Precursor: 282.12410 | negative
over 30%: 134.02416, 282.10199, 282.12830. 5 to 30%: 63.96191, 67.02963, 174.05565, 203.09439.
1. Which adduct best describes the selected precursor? [M-H]-
2. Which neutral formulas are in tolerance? C8H21N5O4S (-0.2 ppm), C13H21ClF3N (-0.3 ppm), C16H17N3O2 (-2.5 ppm), C7H19FN7O2P (-2.9 ppm), C9H22FN5S2 (+4.6 ppm); 10 CHNOPSFCl formulas within 5 ppm
3. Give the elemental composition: C16H17N3O2
4. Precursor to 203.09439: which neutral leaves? C4H3N2
5. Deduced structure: O=C(Nc1ccc(Oc2cnccn2)cc1)C1CCCC1
6. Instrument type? Orbitrap ID-X
7. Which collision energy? stepped or merged NCE 20/45/60
